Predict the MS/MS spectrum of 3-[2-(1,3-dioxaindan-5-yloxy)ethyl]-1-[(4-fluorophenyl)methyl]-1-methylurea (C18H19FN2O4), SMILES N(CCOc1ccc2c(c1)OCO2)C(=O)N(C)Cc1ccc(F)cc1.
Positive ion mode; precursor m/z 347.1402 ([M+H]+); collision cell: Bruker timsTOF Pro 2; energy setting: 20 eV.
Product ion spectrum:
{"mz": [109.045, 209.109, 347.141], "intensity": [10, 100, 3]}
Ion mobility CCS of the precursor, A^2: 182.7
